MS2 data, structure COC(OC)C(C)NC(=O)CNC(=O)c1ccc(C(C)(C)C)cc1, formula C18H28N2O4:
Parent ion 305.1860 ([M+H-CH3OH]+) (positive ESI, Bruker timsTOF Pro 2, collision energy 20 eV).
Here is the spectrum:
S (>30%): 161.097 [C11H13O+] / 218.118 [C13H16NO2+]
M (5-30%): 88.077 [C4H10NO+] / 190.124 [C12H16NO+] / 305.187 [C17H25N2O3+]
W (<5%): 273.160 [C16H21N2O2+]
CCS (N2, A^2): 182.8
